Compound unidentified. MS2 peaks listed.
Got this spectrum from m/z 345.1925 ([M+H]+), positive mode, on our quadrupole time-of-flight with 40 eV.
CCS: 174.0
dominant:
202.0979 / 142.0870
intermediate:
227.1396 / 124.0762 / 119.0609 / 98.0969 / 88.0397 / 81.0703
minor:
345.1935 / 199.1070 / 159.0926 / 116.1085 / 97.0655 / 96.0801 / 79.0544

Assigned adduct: [M+H]+. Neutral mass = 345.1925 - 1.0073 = 344.1852 Da.
Considering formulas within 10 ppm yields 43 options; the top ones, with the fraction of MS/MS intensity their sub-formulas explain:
C9H26FN8O3P +0.8 ppm, 94%
C18H24N4O3 +1.1 ppm, 100%
C14H28F3N2O2P +3.4 ppm, 94%
C16H29N2O4P -3.7 ppm, 100%
C17H29ClN2O3 -4.2 ppm, 96%
Fragment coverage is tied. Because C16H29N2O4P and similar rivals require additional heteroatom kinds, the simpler C18H24N4O3 is chosen (+1.1 ppm; RDBE 9).
Assigned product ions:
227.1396 C11H19N2O3+, loss of C7H6N2
202.0979 C11H12N3O+, loss of C7H13NO2
142.0870 C7H12NO2+, loss of C11H13N3O
98.0969 C6H12N+, loss of C12H13N3O3
88.0397 C3H6NO2+, loss of C15H19N3O
Fragmentation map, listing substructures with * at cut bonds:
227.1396 *CCCNC(=O)C(=O)N1CCCC(CO)C1
202.0979 *C(=O)NCCCn1cnc2ccccc21
142.0870 *C(=O)N1CCCC(CO)C1
98.0969 *CC1CCCN(*)C1
Final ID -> O=C(NCCCn1cnc2ccccc21)C(=O)N1CCCC(CO)C1 | C18H24N4O3
